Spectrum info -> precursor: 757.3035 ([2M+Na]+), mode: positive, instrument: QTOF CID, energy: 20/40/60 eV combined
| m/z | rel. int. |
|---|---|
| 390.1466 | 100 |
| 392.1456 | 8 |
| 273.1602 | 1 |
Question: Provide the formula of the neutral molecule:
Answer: C17H25N3O4S
Question: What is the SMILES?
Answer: CNS(=O)(=O)CC1CCCN1C(=O)C(C)NC(=O)c1cccc(C)c1
Question: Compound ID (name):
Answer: 3-methyl-N-(1-{2-[(methylsulfamoyl)methyl]pyrrolidin-1-yl}-1-oxopropan-2-yl)benzamide
